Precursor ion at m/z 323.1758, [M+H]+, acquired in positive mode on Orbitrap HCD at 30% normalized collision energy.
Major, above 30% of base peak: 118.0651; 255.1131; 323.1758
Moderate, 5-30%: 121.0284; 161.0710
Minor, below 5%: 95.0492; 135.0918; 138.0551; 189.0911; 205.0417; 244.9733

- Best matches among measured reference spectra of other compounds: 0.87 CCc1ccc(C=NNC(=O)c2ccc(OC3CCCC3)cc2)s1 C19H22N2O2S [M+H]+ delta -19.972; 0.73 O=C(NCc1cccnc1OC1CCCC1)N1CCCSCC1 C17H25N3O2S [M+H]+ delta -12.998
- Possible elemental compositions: C20H22N2O2 (+1.2 ppm), C12H23F5N2O2 (+1.7 ppm), C17H23FN2O3 (-2.3 ppm), C10H20F2N8O2 (+2.5 ppm), C12H26N4O4S (+3.3 ppm); 15 CHNOPSFCl formulas within 5 ppm
- Anyone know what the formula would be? C20H22N2O2
- Best-matching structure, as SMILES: C(=O)(NN=C(C)c1ccccc1)c1ccc(OC2CCCC2)cc1
